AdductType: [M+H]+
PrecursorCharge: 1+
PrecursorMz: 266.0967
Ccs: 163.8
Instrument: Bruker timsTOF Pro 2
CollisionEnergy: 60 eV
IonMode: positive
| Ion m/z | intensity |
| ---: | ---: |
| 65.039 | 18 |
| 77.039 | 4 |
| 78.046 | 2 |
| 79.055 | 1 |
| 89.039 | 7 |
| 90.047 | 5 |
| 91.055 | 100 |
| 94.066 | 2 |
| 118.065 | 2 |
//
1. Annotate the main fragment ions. 91.055 C7H7+, 90.047 C7H6+, 89.039 C7H5+, 77.039 C6H5+
2. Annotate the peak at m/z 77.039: C6H5+
3. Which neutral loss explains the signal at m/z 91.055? C5H9N3O2S
4. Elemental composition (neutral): C12H15N3O2S
5. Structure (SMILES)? CN(C)S(=O)(=O)c1cccc(Cn2cccn2)c1
